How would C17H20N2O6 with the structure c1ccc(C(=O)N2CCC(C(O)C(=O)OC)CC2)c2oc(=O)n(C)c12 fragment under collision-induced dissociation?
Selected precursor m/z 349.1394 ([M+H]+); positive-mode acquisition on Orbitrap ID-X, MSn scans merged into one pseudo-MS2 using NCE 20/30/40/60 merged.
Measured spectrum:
[51.0229=4 / 65.0385=52 / 67.0416=3 / 92.0494=15 / 93.0334=5 / 120.0443=33 / 138.0548=24 / 156.1019=3 / 166.0498=7 / 176.0342=100 / 289.1185=7 / 349.1392=9]
